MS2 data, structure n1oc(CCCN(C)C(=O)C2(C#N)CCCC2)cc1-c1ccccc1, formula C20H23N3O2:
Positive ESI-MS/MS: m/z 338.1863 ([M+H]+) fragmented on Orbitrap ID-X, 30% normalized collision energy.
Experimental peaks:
- intense (30-100%): 186.0916 [C12H12NO+] / 158.0966 [C11H12N+] / 130.0653 [C9H8N+]
- faint (0-5%): 338.1868 [C20H24N3O2+] / 193.1339 [C11H17N2O+] / 105.0337 [C7H5O+]
